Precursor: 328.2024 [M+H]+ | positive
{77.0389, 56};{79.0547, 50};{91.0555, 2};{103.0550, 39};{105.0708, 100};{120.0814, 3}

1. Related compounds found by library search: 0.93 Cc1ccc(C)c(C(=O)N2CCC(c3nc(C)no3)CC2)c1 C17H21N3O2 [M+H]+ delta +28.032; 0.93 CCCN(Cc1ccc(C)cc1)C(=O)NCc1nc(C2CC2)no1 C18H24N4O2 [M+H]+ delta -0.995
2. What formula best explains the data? C19H25N3O2
3. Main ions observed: 120.0814 C8H10N+, 105.0708 C8H9+, 103.0550 C8H7+, 79.0547 C6H7+, 77.0389 C6H5+
4. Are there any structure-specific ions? 91.0555 = benzyl/tropylium, 77.0389 = phenyl
5. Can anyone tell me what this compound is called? 6-(1-{[3-(methoxymethyl)phenyl]methyl}-3,5-dimethyl-1H-pyrazol-4-yl)piperidin-2-one
6. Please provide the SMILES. COCc1cccc(Cn2nc(C)c(C3CCCC(=O)N3)c2C)c1
7. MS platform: Bruker timsTOF Pro 2
8. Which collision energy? 60 eV
9. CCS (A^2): 186.5
